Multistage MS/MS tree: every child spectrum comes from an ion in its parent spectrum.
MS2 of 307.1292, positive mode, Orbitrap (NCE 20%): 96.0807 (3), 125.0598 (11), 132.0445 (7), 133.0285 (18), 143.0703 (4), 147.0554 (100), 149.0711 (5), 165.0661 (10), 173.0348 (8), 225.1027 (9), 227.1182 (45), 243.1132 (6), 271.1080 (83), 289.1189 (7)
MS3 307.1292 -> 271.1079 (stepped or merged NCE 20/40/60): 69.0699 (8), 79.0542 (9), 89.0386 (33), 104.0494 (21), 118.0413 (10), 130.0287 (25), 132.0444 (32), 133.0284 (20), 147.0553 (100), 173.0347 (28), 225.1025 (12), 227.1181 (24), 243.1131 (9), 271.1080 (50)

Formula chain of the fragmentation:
C15H19N2O5+ -(H4O2)-> C15H15N2O3+
{"adduct": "[M+H]+", "formula": "C15H18N2O5", "name": "IDE1", "smiles": "O=C(O)CCCCCC(=O)NN=Cc1ccccc1C(=O)O"}
